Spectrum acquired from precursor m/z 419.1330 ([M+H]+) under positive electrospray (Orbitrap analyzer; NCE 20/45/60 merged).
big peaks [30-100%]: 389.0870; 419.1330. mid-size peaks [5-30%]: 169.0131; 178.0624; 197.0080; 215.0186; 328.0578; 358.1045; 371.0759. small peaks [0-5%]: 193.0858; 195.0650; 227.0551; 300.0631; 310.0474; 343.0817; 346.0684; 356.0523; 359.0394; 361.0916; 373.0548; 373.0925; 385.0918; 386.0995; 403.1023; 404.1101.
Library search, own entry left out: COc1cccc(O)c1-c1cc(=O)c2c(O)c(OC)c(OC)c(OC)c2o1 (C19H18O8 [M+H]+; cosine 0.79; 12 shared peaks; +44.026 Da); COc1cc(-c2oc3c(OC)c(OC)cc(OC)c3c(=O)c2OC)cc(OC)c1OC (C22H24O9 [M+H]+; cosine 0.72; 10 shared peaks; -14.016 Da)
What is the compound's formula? C21H22O9
RDBE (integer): 11
Which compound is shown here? Gardenin A
Connectivity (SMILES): COc1cc(-c2cc(=O)c3c(O)c(OC)c(OC)c(OC)c3o2)cc(OC)c1OC
